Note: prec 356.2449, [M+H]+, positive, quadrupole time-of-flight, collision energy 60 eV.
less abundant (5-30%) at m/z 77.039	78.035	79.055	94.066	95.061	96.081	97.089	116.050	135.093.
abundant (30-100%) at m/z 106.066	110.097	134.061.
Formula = C20H29N5O
Smiles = CCc1cnccc1C(=O)N(C)CC1CCCN(C)C1c1ccnn1C
Name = 3-ethyl-N-methyl-N-{[(2R,3S)-1-methyl-2-(1-methyl-1H-pyrazol-5-yl)piperidin-3-yl]methyl}pyridine-4-carboxamide
